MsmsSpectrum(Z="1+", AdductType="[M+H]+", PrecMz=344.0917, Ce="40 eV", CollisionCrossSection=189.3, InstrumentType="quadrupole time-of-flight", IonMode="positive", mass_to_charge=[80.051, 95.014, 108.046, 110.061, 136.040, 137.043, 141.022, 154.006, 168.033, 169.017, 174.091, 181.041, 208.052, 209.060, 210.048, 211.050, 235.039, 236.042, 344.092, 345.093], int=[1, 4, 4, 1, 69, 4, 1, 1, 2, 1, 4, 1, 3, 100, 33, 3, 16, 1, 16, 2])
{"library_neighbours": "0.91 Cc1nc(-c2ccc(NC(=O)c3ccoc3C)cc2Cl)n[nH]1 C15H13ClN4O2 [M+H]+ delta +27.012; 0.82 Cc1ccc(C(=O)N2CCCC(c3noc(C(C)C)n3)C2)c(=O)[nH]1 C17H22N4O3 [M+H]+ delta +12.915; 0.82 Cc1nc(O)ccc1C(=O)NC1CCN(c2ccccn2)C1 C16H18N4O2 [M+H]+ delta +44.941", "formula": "C16H14ClN5O2", "groups": "amide, benzene ring, pyridine, aryl chloride", "smiles": "Cc1nc(-c2ccc(NC(=O)c3ccc(=O)n(C)c3)cc2Cl)n[nH]1"}
